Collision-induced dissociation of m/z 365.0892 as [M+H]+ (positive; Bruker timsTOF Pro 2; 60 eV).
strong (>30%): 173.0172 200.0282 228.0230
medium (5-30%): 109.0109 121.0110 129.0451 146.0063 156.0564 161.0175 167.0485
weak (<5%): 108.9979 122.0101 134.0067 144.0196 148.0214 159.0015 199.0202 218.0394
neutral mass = 364.0806
precursor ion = C16H15F2N4O2S+
fragments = 228.0230 C11H6N3OS+; 200.0282 C10H6N3S+
formula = C16H14F2N4O2S
rdbe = 11
groups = amide, thiophene, pyrazole, pyrimidine
smiles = O=C(c1cnn2c(-c3cccs3)ccnc12)N1CCOCC(F)(F)C1
